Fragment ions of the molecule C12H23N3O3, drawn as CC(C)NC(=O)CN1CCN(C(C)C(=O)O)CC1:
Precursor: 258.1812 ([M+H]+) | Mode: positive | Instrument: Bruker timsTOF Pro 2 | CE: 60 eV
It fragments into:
**dominant [> 30 %]** 83.061 [C4H7N2+] / 97.076 [C5H9N2+] / 98.084 [C5H10N2+]
**intermediate [5–30 %]** 70.065 [C4H8N+] / 82.066 [C5H8N+]
**minor [≤ 5 %]** 84.081 [C5H10N+] / 100.076 [C5H10NO+] / 111.092 [C6H11N2+] / 125.107 [C7H13N2+]
